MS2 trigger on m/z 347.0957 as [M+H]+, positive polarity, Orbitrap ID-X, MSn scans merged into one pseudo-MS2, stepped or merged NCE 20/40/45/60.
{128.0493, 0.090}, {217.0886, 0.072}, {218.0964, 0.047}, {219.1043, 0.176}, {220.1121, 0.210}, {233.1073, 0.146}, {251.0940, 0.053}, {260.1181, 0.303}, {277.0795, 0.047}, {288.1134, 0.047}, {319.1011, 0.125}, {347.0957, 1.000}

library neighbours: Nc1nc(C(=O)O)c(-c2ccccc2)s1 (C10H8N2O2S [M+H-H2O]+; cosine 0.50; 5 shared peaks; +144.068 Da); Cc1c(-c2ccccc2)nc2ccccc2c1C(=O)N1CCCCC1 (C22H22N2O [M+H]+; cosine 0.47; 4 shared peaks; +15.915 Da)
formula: C19H14N4OS
fragments: 319.1011 C18H15N4S+; 233.1073 C16H13N2+; 220.1121 C16H14N+; 219.1043 C16H13N+; 218.0964 C16H12N+; 217.0886 C16H11N+; 128.0493 C9H6N+
groups: amide; benzene ring; pyridine
smiles: Cc1ccccc1-c1cc(C(=O)Nc2nncs2)c2ccccc2n1
